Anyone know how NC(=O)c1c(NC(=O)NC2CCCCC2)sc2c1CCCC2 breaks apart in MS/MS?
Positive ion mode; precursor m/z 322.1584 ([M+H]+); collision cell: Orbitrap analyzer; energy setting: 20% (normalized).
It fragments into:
minor: 83.0853 [C6H11+],305.1316 [C16H21N2O2S+] | intermediate: 100.1119 [C6H14N+],197.0741 [C9H13N2OS+] | dominant: 180.0476 [C9H10NOS+],223.0535 [C10H11N2O2S+]
